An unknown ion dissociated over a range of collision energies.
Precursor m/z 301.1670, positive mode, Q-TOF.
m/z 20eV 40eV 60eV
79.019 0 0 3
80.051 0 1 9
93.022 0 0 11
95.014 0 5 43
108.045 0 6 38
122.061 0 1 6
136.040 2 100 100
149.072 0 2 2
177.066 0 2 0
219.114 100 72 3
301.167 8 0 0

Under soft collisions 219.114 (C12H15N2O2+) leads; under hard collisions 136.040 (C7H6NO2+) leads.
1. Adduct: [M+H]+
2. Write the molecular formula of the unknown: C16H20N4O2
3. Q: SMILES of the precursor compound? COc1ccc(C(=O)N2CCCC2Cn2ccnc2C)cn1
